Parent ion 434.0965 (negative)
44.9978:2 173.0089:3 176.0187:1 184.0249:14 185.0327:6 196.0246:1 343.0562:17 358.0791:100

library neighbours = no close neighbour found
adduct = [M+HCOO]-
candidate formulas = C16H19Cl2F2N5 (-0.7 ppm), C19H14F3N3O3 (-1.1 ppm), C11H16ClF4N7O2 (-1.8 ppm); 73 CHNOPSFCl formulas within 5 ppm
formula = C19H14F3N3O3
smiles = CN1C(=O)N(c2ccc(C#N)c(C(F)(F)F)c2)C(=O)C1(CO)c1ccccc1
instrument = Orbitrap ID-X
collision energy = merged NCE 15/20/60
